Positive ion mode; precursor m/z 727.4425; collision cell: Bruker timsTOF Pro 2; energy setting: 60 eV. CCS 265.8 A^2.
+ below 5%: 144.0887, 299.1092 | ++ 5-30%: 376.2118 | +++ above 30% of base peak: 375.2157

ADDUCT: [2M+Na]+
NEUTRAL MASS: 352.2263
FORMULA: C21H28N4O
